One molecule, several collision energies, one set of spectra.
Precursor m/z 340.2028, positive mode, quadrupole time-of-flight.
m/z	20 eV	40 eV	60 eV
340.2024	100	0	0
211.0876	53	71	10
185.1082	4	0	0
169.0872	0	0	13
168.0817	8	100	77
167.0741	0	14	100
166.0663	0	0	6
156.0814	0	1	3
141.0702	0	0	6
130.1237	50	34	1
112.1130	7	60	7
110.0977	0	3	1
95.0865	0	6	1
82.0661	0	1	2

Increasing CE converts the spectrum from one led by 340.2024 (C20H26N3O2+) to one led by 167.0741 (C12H9N+).
1. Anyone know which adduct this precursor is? [M+H]+
2. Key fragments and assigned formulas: 211.0876 C13H11N2O+, 168.0817 C12H10N+, 167.0741 C12H9N+, 130.1237 C7H16NO+, 112.1130 C7H14N+
3. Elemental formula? C20H25N3O2
4. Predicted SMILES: CC1CN(C(=O)NCc2cccc(-c3ccccn3)c2)CC(C)(C)O1
